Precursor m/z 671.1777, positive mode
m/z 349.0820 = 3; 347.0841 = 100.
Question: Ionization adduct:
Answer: [2M+Na]+
Question: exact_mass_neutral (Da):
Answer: 324.0944
Question: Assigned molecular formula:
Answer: C15H17FN2O3S
Question: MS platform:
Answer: Bruker timsTOF Pro 2
Question: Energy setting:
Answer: 20 eV
Question: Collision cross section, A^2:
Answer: 255.0
